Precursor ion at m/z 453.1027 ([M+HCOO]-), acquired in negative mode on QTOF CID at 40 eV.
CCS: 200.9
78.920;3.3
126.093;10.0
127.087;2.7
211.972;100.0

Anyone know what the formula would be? C19H25BrN2O3. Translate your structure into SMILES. CC(CC(=O)N1CCOc2c(Br)cccc21)NC(=O)C1CCCCC1. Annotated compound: N-[4-(8-bromo-3,4-dihydro-2H-1,4-benzoxazin-4-yl)-4-oxobutan-2-yl]cyclohexanecarboxamide.
